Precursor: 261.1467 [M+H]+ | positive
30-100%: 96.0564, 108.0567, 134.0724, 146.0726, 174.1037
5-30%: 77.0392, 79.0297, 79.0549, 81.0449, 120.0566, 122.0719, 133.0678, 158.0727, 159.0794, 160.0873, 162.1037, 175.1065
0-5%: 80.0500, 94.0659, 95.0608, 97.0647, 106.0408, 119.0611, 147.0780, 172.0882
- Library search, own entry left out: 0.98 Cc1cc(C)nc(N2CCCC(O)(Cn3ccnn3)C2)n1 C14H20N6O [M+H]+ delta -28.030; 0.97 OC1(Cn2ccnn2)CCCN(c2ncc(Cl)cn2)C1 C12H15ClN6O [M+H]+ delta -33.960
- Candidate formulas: C12H16N6O (+3.3 ppm), C11H21ClN4O (-3.7 ppm), C6H18F2N6O3 (-5.5 ppm); 14 CHNOPSFCl formulas within 10 ppm
- Write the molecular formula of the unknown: C12H16N6O
- What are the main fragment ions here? 174.1037 C10H12N3+; 134.0724 C7H8N3+; 108.0567 C5H6N3+
- Which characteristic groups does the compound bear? alcohol, piperidine, pyrimidine
- Which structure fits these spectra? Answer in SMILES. OC1(Cn2ccnn2)CCCN(c2ncccn2)C1
- Instrument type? Bruker timsTOF Pro 2
- Energy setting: 40 eV
- CCS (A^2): 151.4
